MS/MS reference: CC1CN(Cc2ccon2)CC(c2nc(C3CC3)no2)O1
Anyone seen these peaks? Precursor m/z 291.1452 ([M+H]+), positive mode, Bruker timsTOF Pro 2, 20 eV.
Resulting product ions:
**DOMINANT [above 30% of base peak]** 181.098 [C9H13N2O2+], 222.124 [C11H16N3O2+], 291.146 [C14H19N4O3+]
**INTERMEDIATE [5-30%]** 112.076 [C6H10NO+], 151.087 [C8H11N2O+], 153.103 [C8H13N2O+]
**MINOR [below 5%]** 99.068, 154.087 [C8H12NO2+], 233.104 [C11H13N4O2+]
